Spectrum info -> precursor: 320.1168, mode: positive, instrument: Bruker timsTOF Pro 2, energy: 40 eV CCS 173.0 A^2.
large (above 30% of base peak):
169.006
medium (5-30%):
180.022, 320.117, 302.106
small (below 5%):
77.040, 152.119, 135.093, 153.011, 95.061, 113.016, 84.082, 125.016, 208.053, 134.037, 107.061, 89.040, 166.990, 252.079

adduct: [M+H]+
formula: C16H18ClN3O2
smiles: O=C(O)c1cccc(Cl)c1CN1CCC(c2cn[nH]c2)CC1
